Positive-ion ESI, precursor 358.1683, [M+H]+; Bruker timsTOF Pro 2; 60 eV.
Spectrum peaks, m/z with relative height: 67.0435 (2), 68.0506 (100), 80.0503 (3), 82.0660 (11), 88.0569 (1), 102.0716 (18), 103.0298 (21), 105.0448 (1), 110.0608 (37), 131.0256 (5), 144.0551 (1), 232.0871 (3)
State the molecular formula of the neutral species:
C18H20FN5O2
Predicted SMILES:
Cc1noc(C)c1CN1CC(F)CC1CNC(=O)c1ccc(C#N)cn1
